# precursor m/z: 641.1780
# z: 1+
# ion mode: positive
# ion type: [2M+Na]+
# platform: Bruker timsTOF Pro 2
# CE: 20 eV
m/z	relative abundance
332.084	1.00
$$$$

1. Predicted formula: C17H15N3OS
2. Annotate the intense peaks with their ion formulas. 332.084 C17H15N3NaOS+
3. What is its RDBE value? 12
